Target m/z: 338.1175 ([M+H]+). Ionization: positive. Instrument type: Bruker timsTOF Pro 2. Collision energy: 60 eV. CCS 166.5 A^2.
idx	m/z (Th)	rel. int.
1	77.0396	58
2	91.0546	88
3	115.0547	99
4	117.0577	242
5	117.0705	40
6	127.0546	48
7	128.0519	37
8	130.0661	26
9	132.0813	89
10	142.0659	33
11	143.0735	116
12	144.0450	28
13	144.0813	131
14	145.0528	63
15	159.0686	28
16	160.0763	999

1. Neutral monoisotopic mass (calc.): 337.1096
2. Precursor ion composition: C15H20N3O4S+
3. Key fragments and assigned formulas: 144.0813 C10H10N+; 143.0735 C10H9N+; 142.0659 C10H8N+; 132.0813 C9H10N+; 127.0546 C10H7+; 115.0547 C9H7+; 77.0396 C6H5+
4. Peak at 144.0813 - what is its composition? C10H10N+
5. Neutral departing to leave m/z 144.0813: C5H10N2O4S
6. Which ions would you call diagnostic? 77.0396 = phenyl
7. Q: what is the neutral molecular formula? C15H19N3O4S
8. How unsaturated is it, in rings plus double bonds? 8
9. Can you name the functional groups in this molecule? amide, sulfonamide, benzene ring, indole, morpholine
10. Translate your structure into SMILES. Cc1c(S(=O)(=O)N2CCOCC2C(N)=O)c2ccccc2n1C
